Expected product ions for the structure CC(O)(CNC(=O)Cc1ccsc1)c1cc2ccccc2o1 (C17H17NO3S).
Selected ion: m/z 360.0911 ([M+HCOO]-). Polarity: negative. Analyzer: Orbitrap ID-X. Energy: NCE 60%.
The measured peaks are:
41.9980(2.1) (CNO-)
44.9976(100.0)
70.0291(7.1)
98.0239(8.3)
117.0337(11.0)
122.9900(3.3)
